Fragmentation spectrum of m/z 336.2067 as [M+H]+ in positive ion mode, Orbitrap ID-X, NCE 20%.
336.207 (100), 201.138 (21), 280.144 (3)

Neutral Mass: 335.1998
Formula: C21H25N3O
Fragments: 280.144 C17H18N3O+; 201.138 C13H17N2+
Neutral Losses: C4H8 (butene) to 280.144
Rdbe: 11
Smiles: CC(NC(=O)Cc1ccccc1)c1nc2ccccc2n1CC(C)C
